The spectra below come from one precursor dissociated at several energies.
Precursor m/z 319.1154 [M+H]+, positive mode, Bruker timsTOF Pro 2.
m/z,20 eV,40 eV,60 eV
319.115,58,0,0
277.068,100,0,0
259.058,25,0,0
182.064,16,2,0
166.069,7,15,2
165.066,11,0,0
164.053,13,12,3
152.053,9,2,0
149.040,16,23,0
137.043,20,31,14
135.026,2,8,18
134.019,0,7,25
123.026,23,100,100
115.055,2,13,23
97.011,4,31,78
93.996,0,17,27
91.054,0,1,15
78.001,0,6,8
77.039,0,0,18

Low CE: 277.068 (C10H17N2O3S2+) most intense. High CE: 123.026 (C7H7S+) most intense.
{"formula": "C13H22N2O3S2", "smiles": "CC(C)N(C)S(=O)(=O)N1CC(CO)C(c2ccsc2)C1"}
